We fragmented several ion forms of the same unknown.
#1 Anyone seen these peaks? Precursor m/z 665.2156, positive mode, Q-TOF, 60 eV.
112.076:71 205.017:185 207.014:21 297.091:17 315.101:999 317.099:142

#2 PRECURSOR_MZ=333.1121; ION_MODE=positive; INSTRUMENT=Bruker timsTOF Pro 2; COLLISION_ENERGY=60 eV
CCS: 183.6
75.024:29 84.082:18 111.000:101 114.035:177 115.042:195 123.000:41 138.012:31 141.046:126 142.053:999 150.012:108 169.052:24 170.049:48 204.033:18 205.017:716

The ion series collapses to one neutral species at 332.1042 from 665.2156 as [2M+H]+, 332.1048 from 333.1121 as [M+H]+.
formula	C16H17ClN4O2
fragments	from the [M+H]+ precursor, 205.017 C10H6ClN2O+, 142.053 C9H6N2+, 111.000 C6H4Cl+
name	1-(2-chlorophenyl)-N-{[(2R)-6-oxopiperidin-2-yl]methyl}-1H-pyrazole-3-carboxamide
smiles	O=C1CCCC(CNC(=O)c2ccn(-c3ccccc3Cl)n2)N1
